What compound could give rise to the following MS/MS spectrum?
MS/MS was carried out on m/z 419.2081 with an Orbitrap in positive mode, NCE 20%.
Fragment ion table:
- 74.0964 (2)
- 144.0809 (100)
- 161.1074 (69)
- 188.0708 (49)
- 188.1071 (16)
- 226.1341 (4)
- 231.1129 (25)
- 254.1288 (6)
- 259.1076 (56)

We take [M+H]+, so the intact neutral weighs 419.2081 - 1.0073 = 418.2008 Da.
Searched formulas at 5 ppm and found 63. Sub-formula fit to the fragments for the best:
C24H26N4O3 +0.8 ppm, 100%
C14H24F2N10O3 +1.8 ppm, 99%
C21H27FN4O4 -1.9 ppm, 100%
C19H27ClN8O +2.8 ppm, 100%
C22H31N2O4P -3.2 ppm, 97%
Coverage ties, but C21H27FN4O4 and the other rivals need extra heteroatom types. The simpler C24H26N4O3 is right (+0.8 ppm; RDBE 14).
Fragment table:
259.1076 C14H15N2O3+, loss of C10H12N2
231.1129 C13H15N2O2+, loss of C11H12N2O
188.0708 C11H10NO2+, loss of C13H17N3O
161.1074 C10H13N2+, loss of C14H14N2O3
144.0809 C10H10N+, loss of C14H17N3O3
Fragment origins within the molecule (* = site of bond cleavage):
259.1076 *C(=O)C(C)NC(=O)c1cc2cc(OC)ccc2n1C
231.1129 *C(C)NC(=O)c1cc2cc(OC)ccc2n1C
188.0708 *C(=O)c1cc2cc(OC)ccc2n1C
161.1074 *NCCc1c[nH]c2ccccc12
Annotation: COc1ccc2c(c1)cc(C(=O)NC(C)C(=O)NCCc1c[nH]c3ccccc13)n2C, C24H26N4O3
So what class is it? Carboxylic acids and derivatives
